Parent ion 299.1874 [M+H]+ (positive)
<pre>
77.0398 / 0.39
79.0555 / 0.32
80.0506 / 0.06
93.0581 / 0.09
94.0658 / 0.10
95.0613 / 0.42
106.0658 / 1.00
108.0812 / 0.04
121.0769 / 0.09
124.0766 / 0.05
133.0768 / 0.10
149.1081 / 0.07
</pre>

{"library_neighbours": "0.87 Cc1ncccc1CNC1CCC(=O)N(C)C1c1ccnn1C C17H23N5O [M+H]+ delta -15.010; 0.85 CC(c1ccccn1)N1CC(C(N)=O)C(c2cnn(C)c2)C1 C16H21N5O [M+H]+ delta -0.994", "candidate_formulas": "C17H22N4O (+2.6 ppm), C13H27FO6 (+3.2 ppm), C16H27ClN2O (-3.6 ppm), C16H26O5 (+7.0 ppm), C14H26N4OS (-8.7 ppm); 17 CHNOPSFCl formulas within 10 ppm", "formula": "C17H22N4O", "fragments": "133.0768 C8H9N2+, 106.0658 C7H8N+, 95.0613 C5H7N2+, 94.0658 C6H8N+, 77.0398 C6H5+", "smiles": "CCc1ccnc(C(=O)N2CCCCC2c2cc(C)n[nH]2)c1", "name": "4-ethyl-2-[2-(3-methyl-1H-pyrazol-5-yl)piperidine-1-carbonyl]pyridine", "instrument": "Bruker timsTOF Pro 2", "collision_energy": "60 eV", "ccs": "174.0"}
